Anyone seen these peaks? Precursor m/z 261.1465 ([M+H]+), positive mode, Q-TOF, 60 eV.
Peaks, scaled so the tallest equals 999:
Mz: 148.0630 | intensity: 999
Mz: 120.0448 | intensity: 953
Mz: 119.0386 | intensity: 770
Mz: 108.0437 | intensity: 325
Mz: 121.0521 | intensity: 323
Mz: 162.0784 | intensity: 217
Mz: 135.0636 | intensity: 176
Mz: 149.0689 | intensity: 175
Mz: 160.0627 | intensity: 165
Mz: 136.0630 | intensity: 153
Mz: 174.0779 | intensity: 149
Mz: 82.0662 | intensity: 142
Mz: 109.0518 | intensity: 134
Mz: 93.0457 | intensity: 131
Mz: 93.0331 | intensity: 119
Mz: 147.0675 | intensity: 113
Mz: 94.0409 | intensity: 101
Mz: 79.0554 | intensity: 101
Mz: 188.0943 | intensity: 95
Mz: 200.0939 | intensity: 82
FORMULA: C12H16N6O
SMILES: NC(=O)CC1CCN(c2ncnc3[nH]ncc23)CC1
